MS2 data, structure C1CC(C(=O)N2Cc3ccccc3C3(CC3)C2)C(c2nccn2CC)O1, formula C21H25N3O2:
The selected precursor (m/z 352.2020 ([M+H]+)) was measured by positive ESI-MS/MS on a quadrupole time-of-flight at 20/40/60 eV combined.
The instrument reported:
strong (>30%): 193.098 [C10H13N2O2+] 352.203 [C21H26N3O2+]
medium (5-30%): 125.072 [C6H9N2O+] 128.063 [C10H8+] 143.086 [C11H11+] 195.113 [C10H15N2O2+]
weak (<5%): 97.041 [C4H5N2O+] 121.077 [C7H9N2+] 127.056 [C10H7+] 149.108 [C9H13N2+] 158.097 [C11H12N+] 186.092 [C12H12NO+]
Collision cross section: 185.1
